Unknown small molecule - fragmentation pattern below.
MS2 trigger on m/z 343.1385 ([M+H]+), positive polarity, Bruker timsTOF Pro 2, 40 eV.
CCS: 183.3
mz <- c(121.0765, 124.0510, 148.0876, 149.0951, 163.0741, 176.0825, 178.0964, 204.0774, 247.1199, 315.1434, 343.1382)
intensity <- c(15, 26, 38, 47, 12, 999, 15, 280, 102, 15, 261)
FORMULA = C15H17F3N4O2
SMILES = Cc1nc2cc(=O)[nH]n2c(C)c1CC(=O)NC1CC(C(F)(F)F)C1
